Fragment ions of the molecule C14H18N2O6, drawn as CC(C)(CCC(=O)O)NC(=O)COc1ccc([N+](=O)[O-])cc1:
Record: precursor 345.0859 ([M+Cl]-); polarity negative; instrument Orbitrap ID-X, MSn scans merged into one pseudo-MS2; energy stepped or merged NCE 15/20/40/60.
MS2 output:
{"mz_array": [108.0216,112.0768,130.0872,137.0354,138.0193,152.0352,195.0410,309.1092], "intensity_array": [17,10,2,2,100,9,2,76]}
